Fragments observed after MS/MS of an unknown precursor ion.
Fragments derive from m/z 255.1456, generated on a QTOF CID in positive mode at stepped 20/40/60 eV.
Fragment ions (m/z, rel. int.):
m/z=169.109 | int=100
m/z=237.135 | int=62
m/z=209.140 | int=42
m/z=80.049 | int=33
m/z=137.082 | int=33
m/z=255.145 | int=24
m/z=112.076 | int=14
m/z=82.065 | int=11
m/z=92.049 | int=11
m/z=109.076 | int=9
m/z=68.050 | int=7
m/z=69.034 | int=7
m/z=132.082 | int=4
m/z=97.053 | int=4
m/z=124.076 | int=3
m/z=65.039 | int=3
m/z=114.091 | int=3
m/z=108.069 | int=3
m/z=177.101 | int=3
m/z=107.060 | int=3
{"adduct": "[M+H]+", "formula": "C11H18N4O3", "smiles": "COC1CN(C(=O)C(C)(C)O)CC1c1c[nH]nn1"}
